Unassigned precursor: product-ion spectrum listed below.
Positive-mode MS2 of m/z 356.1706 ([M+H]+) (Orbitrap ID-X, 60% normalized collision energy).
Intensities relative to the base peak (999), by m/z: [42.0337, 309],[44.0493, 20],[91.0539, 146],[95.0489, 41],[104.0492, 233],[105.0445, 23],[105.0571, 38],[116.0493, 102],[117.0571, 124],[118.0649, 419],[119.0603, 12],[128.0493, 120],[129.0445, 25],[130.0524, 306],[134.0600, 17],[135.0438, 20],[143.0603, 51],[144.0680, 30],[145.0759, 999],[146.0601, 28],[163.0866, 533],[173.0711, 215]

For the [M+H]+ case the neutral comes to 356.1706 - 1.0073 = 355.1633 Da.
Within 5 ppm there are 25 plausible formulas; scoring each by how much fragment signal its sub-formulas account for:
C12H22N9O2P -0.2 ppm, 100%
C13H22ClN9O -0.7 ppm, 99%
C18H24ClF2N3 +1.8 ppm, 98%
C18H21N5O3 -3.1 ppm, 100%
C16H20F3N5O +3.7 ppm, 99%
Tie-break: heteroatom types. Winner C18H21N5O3 (-3.1 ppm, RDBE 11); runner-up C12H22N9O2P needs more element kinds.
The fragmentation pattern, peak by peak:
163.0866 C9H11N2O+, loss of C9H11N3O2
145.0759 C9H9N2+, loss of C9H13N3O3
130.0524 C8H6N2+, loss of C10H16N3O3
118.0649 C8H8N+, loss of C10H14N4O3
42.0337 C2H4N+, loss of C16H18N4O3
Note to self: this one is CN1C(=O)NC2(CCN(C(=O)c3cc(C#N)cc(N(C)C)c3)CC2)C1=O, C18H21N5O3.
